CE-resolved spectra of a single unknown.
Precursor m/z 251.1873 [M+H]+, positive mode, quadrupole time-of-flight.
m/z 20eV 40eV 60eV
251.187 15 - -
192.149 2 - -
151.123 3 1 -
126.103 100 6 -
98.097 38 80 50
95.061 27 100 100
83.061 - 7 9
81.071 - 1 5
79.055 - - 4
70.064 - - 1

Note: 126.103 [C6H12N3+] is the top peak at low CE, replaced by 95.061 [C5H7N2+] once the energy is high.
1. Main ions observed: 126.103 C6H12N3+, 98.097 C6H12N+, 95.061 C5H7N2+
2. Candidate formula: C13H22N4O
3. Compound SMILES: C1CCNC(C(=O)N(C)Cc2nccn2C)CC1
